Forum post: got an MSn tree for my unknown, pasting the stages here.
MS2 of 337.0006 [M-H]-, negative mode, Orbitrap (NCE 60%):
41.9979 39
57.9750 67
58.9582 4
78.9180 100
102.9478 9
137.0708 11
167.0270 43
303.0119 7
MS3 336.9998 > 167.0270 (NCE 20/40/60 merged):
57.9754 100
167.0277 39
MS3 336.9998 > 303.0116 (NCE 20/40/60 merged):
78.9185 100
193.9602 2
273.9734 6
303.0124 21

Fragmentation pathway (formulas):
C14H14BrN2OS- -(H2S)-> C14H12BrN2O-
Question: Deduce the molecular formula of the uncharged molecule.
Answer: C14H15BrN2OS
Question: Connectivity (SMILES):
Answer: O=c1nc(SCc2ccc(Br)cc2)[nH]c(C)c1CC
